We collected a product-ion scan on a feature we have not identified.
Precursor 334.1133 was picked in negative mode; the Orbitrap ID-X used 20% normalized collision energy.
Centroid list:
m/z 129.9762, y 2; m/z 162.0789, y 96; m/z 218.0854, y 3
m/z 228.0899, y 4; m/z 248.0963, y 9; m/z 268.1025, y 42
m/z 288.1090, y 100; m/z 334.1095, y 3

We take [M+HCOO]-, so the intact neutral weighs 334.1133 - 44.9982 = 289.1151 Da.
Candidates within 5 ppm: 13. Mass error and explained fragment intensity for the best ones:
C11H14F3N5O +0.2 ppm, 99%
C10H21F2NO4S -2.9 ppm, 62%
C14H13F2N5 +4.1 ppm, 60%
Fragment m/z 162.0789 (C7H8N5-) is derivable from C11H14F3N5O only; C10H21F2NO4S lacks the atoms for it.
The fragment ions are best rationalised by C11H14F3N5O (delta +0.2 ppm, RDBE 6).
Explaining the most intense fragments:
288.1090 C11H13F3N5O-, loss of formic acid from the adduct (CH2O2)
162.0789 C7H8N5-, loss of C5H7F3O3
Here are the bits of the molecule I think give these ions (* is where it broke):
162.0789 *Nc1nc(C)nc2c1cnn2C
Pretty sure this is Cc1nc(NC(CO)CC(F)(F)F)c2cnn(C)c2n1 - formula checks out as C11H14F3N5O.
